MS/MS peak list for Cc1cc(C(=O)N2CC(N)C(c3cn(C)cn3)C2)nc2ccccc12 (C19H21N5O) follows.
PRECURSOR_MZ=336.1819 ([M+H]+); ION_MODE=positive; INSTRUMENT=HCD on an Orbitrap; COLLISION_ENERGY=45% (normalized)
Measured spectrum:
         M/Z       I(rel)          Ion
     68.0495         0.10       C4H6N+
     83.0604         0.22      C4H7N2+
     94.0652         0.05       C6H8N+
     95.0604         0.21      C5H7N2+
    109.0761         0.84      C6H9N2+
    119.0605         0.06      C7H7N2+
    121.0761         0.47      C7H9N2+
    123.0918         0.10     C7H11N2+
    133.0762         0.12      C8H9N2+
    142.0653         0.11      C10H8N+
    144.0810         0.05     C10H10N+
    150.1028         0.41     C8H12N3+
    160.0758         1.00
    188.0709         0.05
    199.0868         0.07   C12H11N2O+
    210.1029         0.29    C13H12N3+
